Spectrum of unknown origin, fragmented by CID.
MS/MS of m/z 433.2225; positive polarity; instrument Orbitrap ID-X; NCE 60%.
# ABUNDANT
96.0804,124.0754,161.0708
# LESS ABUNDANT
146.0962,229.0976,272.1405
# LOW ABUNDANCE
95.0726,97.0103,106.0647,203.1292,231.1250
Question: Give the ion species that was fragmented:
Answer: [M+H]+
Question: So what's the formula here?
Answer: C25H28N4O3
Question: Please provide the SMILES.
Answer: COc1ccc(-c2noc(C3CCN(CC(=O)Nc4ccc5c(c4)CCC5)CC3)n2)cc1
